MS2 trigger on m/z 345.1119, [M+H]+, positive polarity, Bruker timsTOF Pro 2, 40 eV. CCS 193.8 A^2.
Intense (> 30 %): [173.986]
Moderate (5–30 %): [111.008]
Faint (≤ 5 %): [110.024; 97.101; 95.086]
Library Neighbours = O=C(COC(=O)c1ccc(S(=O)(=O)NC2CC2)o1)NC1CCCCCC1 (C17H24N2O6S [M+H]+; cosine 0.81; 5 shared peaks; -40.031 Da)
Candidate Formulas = C14H20N2O6S (+1.2 ppm), C15H13F5N4 (-4.1 ppm), C9H18F2N6O4S (-9.3 ppm), C17H22ClFO2S (+9.6 ppm); 93 CHNOPSFCl formulas within 10 ppm
Formula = C14H20N2O6S
Smiles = CC1CCC(NC(=O)COC(=O)c2ccc(S(N)(=O)=O)o2)CC1
